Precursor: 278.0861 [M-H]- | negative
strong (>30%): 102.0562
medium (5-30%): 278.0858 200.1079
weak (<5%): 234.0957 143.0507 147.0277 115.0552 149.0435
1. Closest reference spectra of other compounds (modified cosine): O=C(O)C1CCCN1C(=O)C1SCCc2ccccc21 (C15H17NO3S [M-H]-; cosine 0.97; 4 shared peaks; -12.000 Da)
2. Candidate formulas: C14H17NO3S (+1.7 ppm), C11H16ClF2N3O (-5.8 ppm), C10H17NO8 (-7.3 ppm), C7H17F3N3O3P (-9.3 ppm); 24 CHNOPSFCl formulas within 10 ppm
3. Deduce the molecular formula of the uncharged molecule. C14H17NO3S
4. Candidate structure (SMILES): O=C(C1SCCc2ccccc21)N(C)C(C)C(=O)O
5. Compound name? 2-[1-(3,4-dihydro-1H-2-benzothiopyran-1-yl)-N-methylformamido]propanoic acid
6. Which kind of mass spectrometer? Bruker timsTOF Pro 2
7. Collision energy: 20/40/60 eV combined
8. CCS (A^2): 166.6
